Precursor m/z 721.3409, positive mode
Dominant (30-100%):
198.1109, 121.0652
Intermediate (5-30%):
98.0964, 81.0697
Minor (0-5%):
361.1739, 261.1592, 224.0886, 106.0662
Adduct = [2M+H]+
Formula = C17H23F3N2O3
Fragments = 261.1592 C15H21N2O2+, 198.1109 C8H15F3NO+, 121.0652 C8H9O+, 98.0964 C6H12N+, 81.0697 C6H9+
Smiles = COc1ccc(CNC(=O)NC2CCCC(OCC(F)(F)F)C2)cc1
Instrument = Bruker timsTOF Pro 2
Collision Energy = 60 eV
Ccs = 266.2
